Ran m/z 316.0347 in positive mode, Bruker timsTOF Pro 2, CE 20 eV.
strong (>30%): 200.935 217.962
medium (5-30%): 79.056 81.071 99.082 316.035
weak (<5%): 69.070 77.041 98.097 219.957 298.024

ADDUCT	[M+H]+
PRECURSOR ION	C13H16BrFNO2+
FORMULA	C13H15BrFNO2
RDBE	6
GROUPS	amide, alcohol, benzene ring, aryl fluoride, aryl bromide
SMILES	O=C(NC(CCO)C1CC1)c1c(F)cccc1Br
